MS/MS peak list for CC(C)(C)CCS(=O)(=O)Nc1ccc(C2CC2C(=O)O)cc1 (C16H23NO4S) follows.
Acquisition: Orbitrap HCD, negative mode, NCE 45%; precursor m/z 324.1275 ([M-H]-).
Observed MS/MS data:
over 30%: 176.071 [C10H10NO2-] 175.063 [C10H9NO2-] 149.064 [C6H13O2S-] 132.081 [C9H10N-] 131.074 [C9H9N-] 130.066 [C9H8N-] 63.962 [O2S-]
5 to 30%: 280.137 [C15H22NO2S-]
